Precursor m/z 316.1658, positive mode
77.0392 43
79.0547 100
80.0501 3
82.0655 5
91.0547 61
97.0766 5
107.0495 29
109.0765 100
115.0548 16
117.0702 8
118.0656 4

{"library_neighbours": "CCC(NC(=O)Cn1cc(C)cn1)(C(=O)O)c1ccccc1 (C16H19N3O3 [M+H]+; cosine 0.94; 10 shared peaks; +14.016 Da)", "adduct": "[M+H]+", "formula": "C17H21N3O3", "fragments": "118.0656 C8H8N+; 117.0702 C9H9+; 115.0548 C9H7+; 109.0765 C6H9N2+; 97.0766 C5H9N2+; 91.0547 C7H7+; 79.0547 C6H7+; 77.0392 C6H5+", "groups": "carboxylic acid, amide, benzene ring, pyrazole", "smiles": "Cc1cc(C)n(CC(=O)NC(c2ccccc2)C(C)C(=O)O)n1", "instrument": "Bruker timsTOF Pro 2", "collision_energy": "60 eV", "ccs": "178.8"}
